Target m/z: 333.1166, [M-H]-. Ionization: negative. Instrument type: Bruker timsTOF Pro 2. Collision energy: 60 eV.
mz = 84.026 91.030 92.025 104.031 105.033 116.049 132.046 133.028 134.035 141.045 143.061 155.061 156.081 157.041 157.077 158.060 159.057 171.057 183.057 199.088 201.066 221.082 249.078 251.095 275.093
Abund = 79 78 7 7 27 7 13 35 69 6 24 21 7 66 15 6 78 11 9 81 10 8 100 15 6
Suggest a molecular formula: C16H16F2N4O2
SMILES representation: O=C1CCCc2cc(NC(=O)c3ccnn3CC(F)F)ccc2N1
